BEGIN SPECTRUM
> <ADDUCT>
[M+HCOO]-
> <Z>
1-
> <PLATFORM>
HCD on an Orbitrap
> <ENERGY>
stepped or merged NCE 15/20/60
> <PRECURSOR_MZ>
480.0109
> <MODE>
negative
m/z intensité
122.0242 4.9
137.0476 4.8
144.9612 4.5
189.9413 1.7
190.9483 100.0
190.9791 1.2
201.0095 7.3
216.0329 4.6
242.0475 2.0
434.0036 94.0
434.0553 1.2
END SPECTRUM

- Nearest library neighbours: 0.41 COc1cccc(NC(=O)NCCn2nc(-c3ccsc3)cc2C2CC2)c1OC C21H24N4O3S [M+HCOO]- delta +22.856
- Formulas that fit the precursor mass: C17H19Cl2NO4S2 (-1.3 ppm), C15H9N5O9S (+1.4 ppm), C13H11F5NO8P (-3.6 ppm), C23H8ClF2NO4 (+3.9 ppm), C21H10NO8P (-3.9 ppm); 152 CHNOPSFCl formulas within 5 ppm
- Formula: C17H19Cl2NO4S2
- What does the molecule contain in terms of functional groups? methoxy; sulfonamide; thioether; benzene ring; aryl chloride
- Structure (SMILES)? COc1ccc(S(=O)(=O)NCCSCc2ccc(Cl)cc2Cl)cc1OC
